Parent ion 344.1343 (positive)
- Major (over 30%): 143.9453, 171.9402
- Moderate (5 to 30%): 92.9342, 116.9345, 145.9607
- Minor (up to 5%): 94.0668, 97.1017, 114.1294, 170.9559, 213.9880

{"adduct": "[M+H]+", "formula": "C15H26BrN3O", "groups": "amide; primary amine; aryl bromide", "smiles": "CC(C)CC(C)(CN)NC(=O)c1cc(Br)cn1C(C)C", "instrument": "Bruker timsTOF Pro 2", "collision_energy": "60 eV", "ccs": "183.0"}
